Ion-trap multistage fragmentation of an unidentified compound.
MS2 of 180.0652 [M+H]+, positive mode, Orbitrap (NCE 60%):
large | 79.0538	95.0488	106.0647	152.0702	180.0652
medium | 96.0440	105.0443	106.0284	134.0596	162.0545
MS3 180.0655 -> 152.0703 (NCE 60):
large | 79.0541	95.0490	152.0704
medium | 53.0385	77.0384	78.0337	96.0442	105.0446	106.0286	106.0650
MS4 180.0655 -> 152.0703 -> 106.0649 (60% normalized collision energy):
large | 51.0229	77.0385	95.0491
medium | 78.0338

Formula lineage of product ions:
C9H10NO3+ -(CO)-> C8H10NO2+ -(CH2O2)-> C7H8N+
State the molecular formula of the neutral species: C9H9NO3
Identify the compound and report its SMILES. O=C(O)c1cc2c([nH]c1=O)CCC2
